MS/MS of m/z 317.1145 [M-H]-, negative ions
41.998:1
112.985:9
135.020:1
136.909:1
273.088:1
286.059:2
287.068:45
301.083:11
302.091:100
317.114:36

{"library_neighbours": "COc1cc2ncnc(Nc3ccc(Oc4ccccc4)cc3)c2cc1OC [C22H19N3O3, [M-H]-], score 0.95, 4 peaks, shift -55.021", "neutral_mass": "318.1216", "candidate_formulas": "C16H18N2O5 (+0.6 ppm), C16H24ClFOS (-0.8 ppm), C11H19ClN6O3 (+3.3 ppm); 29 CHNOPSFCl formulas within 5 ppm", "formula": "C16H18N2O5", "rdbe": "9", "groups": "amide, methoxy, benzene ring, pyridine", "smiles": "COc1ccc(NC(=O)c2cc(OC)c(OC)c(OC)c2)cn1", "instrument": "Orbitrap ID-X", "collision_energy": "30% (normalized)"}
